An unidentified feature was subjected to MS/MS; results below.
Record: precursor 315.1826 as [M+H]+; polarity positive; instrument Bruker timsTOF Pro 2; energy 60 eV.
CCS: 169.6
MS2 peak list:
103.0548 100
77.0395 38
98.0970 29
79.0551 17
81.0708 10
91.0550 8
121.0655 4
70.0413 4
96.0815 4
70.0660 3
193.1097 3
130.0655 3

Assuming [M+H]+, what neutral mass results? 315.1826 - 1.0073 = 314.1753 Da.
Elemental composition C17H22N4O2 (+3.3 ppm, RDBE 9), picked from 27 formulas within 10 ppm.
Going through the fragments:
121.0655 C8H9O+, loss of C9H14N4O
103.0548 C8H7+, loss of C9H16N4O2
98.0970 C6H12N+, loss of C11H11N3O2
96.0815 C6H10N+, loss of C11H13N3O2
91.0550 C7H7+, loss of C10H16N4O2; benzyl/tropylium
81.0708 C6H9+, loss of C11H14N4O2
79.0551 C6H7+, loss of C11H16N4O2
77.0395 C6H5+, loss of C11H18N4O2; phenyl
70.0413 C2H4N3+, loss of C15H19NO2
Cleavage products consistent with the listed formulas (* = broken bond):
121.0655 *C(O)Cc1ccccc1
103.0548 *C(*)Cc1ccccc1
98.0970 *CC1CCCN(*)C1
96.0815 *CC1CCCN(*)C1
So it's O=C(C(O)Cc1ccccc1)N1CCCC(Cn2cncn2)C1, which fits C17H22N4O2.
